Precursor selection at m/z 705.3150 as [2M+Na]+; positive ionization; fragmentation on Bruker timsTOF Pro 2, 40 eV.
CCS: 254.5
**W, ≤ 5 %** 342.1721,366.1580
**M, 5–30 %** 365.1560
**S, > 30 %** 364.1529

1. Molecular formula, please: C20H23NO4
2. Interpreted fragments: 364.1529 C20H23NNaO4+
